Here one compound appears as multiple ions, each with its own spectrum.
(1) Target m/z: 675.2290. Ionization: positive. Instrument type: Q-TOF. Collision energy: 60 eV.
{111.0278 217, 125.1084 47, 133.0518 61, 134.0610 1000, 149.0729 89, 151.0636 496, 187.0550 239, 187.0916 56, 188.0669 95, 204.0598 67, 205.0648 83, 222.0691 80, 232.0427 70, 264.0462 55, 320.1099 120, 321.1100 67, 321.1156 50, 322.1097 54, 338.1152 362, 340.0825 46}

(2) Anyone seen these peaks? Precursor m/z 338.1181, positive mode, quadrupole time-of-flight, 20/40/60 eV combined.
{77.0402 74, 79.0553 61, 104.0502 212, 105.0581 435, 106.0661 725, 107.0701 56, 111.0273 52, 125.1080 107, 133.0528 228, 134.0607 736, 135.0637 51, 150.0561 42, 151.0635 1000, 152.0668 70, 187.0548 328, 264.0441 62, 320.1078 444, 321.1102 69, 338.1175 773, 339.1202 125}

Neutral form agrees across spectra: 337.1109 from 675.2290 as [2M+H]+, 337.1108 from 338.1181 as [M+H]+.
Formula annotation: C15H19N3O4S
Formula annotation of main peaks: from the [M+H]+ precursor, 320.1078 C15H18N3O3S+, 151.0635 C8H9NO2+, 134.0607 C8H8NO+, 106.0661 C7H8N+, 105.0581 C7H7N+
Which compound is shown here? 2-methyl-3-[1-(2-methylpropyl)-1H-imidazole-4-sulfonamido]benzoic acid
Predicted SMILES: Cc1c(NS(=O)(=O)c2cn(CC(C)C)cn2)cccc1C(=O)O
